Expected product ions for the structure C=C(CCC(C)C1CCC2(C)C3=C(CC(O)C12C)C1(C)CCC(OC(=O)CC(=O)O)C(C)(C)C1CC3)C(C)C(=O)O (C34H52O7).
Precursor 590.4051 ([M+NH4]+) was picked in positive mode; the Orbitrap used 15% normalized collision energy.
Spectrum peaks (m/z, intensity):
low abundance: 441.2993 [C28H41O4+]; 590.4040
less abundant: 355.2639 [C24H35O2+]; 555.3685 [C34H51O6+]
abundant: 451.3572 [C31H47O2+]
